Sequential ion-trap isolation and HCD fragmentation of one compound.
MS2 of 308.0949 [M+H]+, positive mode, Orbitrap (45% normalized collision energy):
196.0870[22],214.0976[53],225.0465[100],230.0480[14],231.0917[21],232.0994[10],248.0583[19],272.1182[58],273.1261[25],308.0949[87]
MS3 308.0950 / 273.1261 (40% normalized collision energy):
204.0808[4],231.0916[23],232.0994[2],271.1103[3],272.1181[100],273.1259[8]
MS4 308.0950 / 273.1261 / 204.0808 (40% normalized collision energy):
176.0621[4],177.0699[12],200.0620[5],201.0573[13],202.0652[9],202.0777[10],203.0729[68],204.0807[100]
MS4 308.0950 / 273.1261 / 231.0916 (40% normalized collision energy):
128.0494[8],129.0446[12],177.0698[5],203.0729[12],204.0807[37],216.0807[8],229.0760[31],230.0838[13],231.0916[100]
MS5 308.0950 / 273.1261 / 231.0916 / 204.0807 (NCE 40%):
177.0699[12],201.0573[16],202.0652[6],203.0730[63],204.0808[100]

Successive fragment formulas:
C18H15ClN3+, minus Cl gives C18H15N3+, minus C2H4N gives C16H11N2+, minus CHN gives C15H10N+
{"formula": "C18H14ClN3", "smiles": "Cc1nnc2n1-c1ccccc1C(c1ccc(Cl)cc1)=CC2"}
